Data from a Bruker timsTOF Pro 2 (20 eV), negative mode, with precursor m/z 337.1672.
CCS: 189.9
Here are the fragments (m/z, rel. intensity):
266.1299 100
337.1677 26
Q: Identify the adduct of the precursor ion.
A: [M-H]-
Q: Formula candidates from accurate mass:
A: C11H24ClFN8O (-0.3 ppm), C10H24FN8O2P (+0.3 ppm), C19H22N4O2 (+0.6 ppm); 37 CHNOPSFCl formulas within 10 ppm
Q: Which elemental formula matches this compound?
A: C19H22N4O2
Q: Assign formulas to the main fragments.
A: 266.1299 C16H16N3O-
Q: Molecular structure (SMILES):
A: C(N)(=O)CCn1ccc(NC(=O)C2CC23CCCc2ccccc23)n1
